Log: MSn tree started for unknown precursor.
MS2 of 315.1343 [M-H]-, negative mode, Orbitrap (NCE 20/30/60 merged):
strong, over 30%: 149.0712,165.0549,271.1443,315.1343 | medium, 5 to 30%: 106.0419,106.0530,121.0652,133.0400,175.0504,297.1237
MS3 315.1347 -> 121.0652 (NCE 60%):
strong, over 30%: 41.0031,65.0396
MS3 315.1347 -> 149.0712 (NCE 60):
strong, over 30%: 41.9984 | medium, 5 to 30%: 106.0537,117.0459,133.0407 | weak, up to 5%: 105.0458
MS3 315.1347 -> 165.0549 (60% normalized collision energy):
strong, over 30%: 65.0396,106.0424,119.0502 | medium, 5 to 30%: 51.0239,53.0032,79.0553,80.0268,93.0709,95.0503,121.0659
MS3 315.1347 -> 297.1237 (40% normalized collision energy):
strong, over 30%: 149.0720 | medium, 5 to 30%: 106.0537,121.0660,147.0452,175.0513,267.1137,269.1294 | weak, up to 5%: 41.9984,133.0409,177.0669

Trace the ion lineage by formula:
C17H19N2O4- -(C9H10N2O3)-> C8H9O-
C17H19N2O4- -(C9H10O3)-> C8H9N2O-
C17H19N2O4- -(C8H10N2O)-> C9H9O3-
C17H19N2O4- -(H2O)-> C17H17N2O3-
Formula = C17H20N2O4
Name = 6-[(4-acetamidophenyl)carbamoyl]-4-methylcyclohex-3-ene-1-carboxylic acid
Smiles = CC(=O)Nc1ccc(NC(=O)C2CC(C)=CCC2C(=O)O)cc1
